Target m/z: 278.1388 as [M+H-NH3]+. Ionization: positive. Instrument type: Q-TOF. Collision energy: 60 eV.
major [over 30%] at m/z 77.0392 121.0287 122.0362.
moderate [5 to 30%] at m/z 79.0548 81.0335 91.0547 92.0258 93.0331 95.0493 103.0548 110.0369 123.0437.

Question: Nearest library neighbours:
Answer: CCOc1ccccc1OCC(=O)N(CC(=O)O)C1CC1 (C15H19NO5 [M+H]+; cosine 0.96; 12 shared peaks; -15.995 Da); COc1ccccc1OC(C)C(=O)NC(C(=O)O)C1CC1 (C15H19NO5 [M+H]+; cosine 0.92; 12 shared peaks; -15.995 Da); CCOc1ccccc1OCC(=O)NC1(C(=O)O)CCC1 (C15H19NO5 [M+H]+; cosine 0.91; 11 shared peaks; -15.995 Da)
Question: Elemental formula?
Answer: C15H22N2O4
Question: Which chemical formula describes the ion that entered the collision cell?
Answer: C15H20NO4+
Question: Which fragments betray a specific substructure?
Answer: 77.0392 = phenyl
Question: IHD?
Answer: 6
Question: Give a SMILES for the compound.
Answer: CCOc1ccccc1OCC(=O)NCC(C)(C)C(N)=O
